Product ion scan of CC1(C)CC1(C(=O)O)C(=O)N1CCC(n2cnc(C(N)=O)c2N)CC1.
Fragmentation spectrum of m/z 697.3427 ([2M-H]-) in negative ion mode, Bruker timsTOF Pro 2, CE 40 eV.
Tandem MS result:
Masse 125.0469 Int. 924,
Masse 191.0937 Int. 203,
Masse 304.1783 Int. 999
CCS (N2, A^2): 270.5
